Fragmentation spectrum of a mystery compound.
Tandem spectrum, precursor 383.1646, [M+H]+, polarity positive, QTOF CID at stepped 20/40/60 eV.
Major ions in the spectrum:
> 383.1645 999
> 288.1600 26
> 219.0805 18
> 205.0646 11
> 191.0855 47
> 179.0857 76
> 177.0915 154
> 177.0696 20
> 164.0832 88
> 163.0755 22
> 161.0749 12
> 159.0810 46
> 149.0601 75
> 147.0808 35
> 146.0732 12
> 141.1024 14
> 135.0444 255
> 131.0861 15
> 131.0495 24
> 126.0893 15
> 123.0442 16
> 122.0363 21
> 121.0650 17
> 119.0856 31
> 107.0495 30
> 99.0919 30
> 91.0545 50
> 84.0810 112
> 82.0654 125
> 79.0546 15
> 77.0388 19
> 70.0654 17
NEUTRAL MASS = 382.1562
DIAGNOSTIC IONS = 91.0545 = benzyl/tropylium, 84.0810 = tetrahydropyridinium (piperidine type)
FORMULA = C18H26N2O5S
RDBE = 7
SMILES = CC1(C)Cc2cccc(OCC(=O)N3CCC(NS(C)(=O)=O)CC3)c2O1
